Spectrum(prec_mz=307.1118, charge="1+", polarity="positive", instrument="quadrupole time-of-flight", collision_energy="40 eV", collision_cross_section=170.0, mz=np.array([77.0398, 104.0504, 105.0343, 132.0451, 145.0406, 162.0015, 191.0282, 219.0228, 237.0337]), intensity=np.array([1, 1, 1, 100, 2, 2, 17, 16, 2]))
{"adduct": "[M+H]+", "formula": "C15H18N2O3S", "smiles": "CC(C)CCn1c(SCC(=O)O)nc2ccccc2c1=O"}
